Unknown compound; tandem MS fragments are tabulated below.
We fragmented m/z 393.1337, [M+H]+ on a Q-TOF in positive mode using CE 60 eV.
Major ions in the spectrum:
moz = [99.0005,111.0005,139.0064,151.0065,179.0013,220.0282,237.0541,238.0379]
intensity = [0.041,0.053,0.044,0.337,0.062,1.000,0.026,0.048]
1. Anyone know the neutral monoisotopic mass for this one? 392.1251
2. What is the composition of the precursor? C18H22ClN4O4+
3. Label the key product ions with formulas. 220.0282 C10H7ClN3O+, 111.0005 C6H4Cl+
4. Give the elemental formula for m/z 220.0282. C10H7ClN3O+
5. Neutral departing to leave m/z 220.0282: C8H15NO3
6. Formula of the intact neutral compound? C18H21ClN4O4
7. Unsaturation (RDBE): 10
8. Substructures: carboxylic acid, amide, benzene ring, aryl chloride
9. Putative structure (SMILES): Cc1nc(C(=O)N(CCC(=O)O)C2CCOCC2)nn1-c1ccccc1Cl
10. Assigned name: 3-{1-[1-(2-chlorophenyl)-5-methyl-1H-1,2,4-triazol-3-yl]-N-(oxan-4-yl)formamido}propanoic acid
